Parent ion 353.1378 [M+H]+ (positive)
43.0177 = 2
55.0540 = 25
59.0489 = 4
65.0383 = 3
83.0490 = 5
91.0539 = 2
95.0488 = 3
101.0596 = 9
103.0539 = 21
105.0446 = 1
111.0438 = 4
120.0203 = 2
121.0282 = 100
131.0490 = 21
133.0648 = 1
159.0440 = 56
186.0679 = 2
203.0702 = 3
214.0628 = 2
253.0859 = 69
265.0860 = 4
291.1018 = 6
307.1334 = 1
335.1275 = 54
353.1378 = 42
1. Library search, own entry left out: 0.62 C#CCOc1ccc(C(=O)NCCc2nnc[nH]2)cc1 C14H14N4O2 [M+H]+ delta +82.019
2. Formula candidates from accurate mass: C21H20O5 (-1.6 ppm), C17H16F4N4 (-1.7 ppm), C14H20N6O3S (-3.5 ppm); 42 CHNOPSFCl formulas within 5 ppm
3. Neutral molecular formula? C21H20O5
4. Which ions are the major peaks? 335.1275 C21H19O4+; 253.0859 C16H13O3+; 159.0440 C10H7O2+; 131.0490 C9H7O+; 121.0282 C7H5O2+; 103.0539 C8H7+; 101.0596 C5H9O2+; 55.0540 C4H7+
5. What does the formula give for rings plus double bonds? 12
6. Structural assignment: C#CCOc1ccc(C(=O)c2ccc(OCCCCC(=O)O)cc2)cc1
7. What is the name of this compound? 5-(4-(4-(Prop-2-yn-1-yloxy)benzoyl)phenoxy)pentanoic acid
8. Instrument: Orbitrap ID-X
9. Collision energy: merged NCE 20/30/60
